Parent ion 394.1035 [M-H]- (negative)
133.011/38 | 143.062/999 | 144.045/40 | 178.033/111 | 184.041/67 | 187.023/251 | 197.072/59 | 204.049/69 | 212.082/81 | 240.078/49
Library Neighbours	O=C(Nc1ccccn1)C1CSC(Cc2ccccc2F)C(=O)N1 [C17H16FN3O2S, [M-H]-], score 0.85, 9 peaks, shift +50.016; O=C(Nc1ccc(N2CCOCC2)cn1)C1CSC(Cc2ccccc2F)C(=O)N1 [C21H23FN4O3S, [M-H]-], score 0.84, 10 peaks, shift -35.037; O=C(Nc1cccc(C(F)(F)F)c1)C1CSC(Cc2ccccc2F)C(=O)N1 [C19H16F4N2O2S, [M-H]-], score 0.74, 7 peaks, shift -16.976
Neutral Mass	395.1104
Candidate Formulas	C21H18FN3O2S (+1.0 ppm), C18H16F3N3O4 (+3.8 ppm), C15H26ClF4NS2 (-6.0 ppm), C13H19F2N5O5S (+8.3 ppm), C20H26ClNOS2 (-9.3 ppm); 168 CHNOPSFCl formulas within 10 ppm
Formula	C21H18FN3O2S
Groups	amide; lactam; thioether; benzene ring; pyridine; aryl fluoride
Smiles	O=C(Nc1ccc2ccccc2n1)C1CSC(Cc2ccccc2F)C(=O)N1
Name	6-[(2-fluorophenyl)methyl]-5-oxo-N-(quinolin-2-yl)thiomorpholine-3-carboxamide
Instrument	Bruker timsTOF Pro 2
Collision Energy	40 eV
Ccs	199.5
